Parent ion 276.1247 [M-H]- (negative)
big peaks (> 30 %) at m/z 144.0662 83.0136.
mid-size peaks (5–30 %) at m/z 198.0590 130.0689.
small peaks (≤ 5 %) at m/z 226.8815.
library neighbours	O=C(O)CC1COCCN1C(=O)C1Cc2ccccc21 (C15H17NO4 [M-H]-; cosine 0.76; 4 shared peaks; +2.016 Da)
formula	C15H19NO4
rdbe	7
smiles	c1ccccc1C(C)C(=O)N1CCOCC1CC(=O)O
instrument	Bruker timsTOF Pro 2
collision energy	40 eV
